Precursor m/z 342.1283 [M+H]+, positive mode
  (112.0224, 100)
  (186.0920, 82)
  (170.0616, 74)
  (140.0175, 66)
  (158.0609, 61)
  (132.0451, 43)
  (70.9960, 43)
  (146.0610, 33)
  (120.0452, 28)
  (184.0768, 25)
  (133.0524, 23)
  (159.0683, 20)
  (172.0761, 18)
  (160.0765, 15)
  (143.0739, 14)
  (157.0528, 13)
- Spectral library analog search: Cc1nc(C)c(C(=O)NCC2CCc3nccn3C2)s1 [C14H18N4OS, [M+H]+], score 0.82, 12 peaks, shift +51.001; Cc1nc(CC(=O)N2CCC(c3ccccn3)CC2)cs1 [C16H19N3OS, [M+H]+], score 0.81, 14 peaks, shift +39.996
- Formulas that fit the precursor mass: C18H19N3O2S (+3.6 ppm), C15H23ClF3NS (+5.4 ppm), C23H19NS (-8.2 ppm), C17H18F3NO3 (-8.4 ppm), C10H18ClF2N7O2 (+9.3 ppm); 63 CHNOPSFCl formulas within 10 ppm
- Which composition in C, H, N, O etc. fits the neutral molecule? C18H19N3O2S
- Structural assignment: Cc1nc(C)c(C(=O)N2CCC(c3nc4ccccc4o3)CC2)s1
- Known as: 2-[1-(2,4-dimethyl-1,3-thiazole-5-carbonyl)piperidin-4-yl]-1,3-benzoxazole
- MS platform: Bruker timsTOF Pro 2
- Collision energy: 60 eV
- CCS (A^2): 185.4
